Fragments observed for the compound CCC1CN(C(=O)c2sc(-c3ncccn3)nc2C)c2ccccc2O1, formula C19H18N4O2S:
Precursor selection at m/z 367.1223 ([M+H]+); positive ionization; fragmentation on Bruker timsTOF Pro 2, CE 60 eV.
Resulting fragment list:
| peak_mz | Abund | label |
| ----- | ----- | ----- |
| 70.9964 | 0.126 |  |
| 72.0041 | 0.050 |  |
| 79.0303 | 0.076 | C4H3N2+ |
| 93.0344 | 0.038 | C6H5O+ |
| 98.9905 | 0.026 |  |
| 106.0410 | 1.000 |  |
| 108.0453 | 0.023 | C6H6NO+ |
| 120.0452 | 0.203 | C7H6NO+ |
| 123.0020 | 0.157 | C5H3N2S+ |
| 133.0528 | 0.072 |  |
| 134.0603 | 0.061 | C8H8NO+ |
| 136.0097 | 0.491 | C6H4N2S+ |
| 136.0404 | 0.044 | C7H6NO2+ |
| 143.0484 | 0.026 | C10H7O+ |
| 162.0923 | 0.040 | C10H12NO+ |
| 176.0286 | 0.512 | C8H6N3S+ |
| 177.0361 | 0.372 |  |
| 204.0234 | 0.313 | C9H6N3OS+ |
| 283.0656 | 0.028 | C14H11N4OS+ |
| 295.0660 | 0.031 | C15H11N4OS+ |
Ion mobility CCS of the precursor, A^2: 185.1
